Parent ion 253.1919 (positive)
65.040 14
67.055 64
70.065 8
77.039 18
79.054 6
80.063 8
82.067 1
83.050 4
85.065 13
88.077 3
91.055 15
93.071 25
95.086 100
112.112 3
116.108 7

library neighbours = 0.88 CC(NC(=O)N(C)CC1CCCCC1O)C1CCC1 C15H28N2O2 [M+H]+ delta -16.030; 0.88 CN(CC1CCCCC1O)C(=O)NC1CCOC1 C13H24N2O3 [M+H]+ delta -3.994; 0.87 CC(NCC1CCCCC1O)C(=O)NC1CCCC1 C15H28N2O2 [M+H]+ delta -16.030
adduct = [M+H]+
formula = C14H24N2O2
fragments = 95.086 C7H11+; 93.071 C7H9+; 67.055 C5H7+
smiles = C12(NC(=O)N(C)C3CCOCC3)CCC(CC1)C2
instrument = Bruker timsTOF Pro 2
collision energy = 60 eV
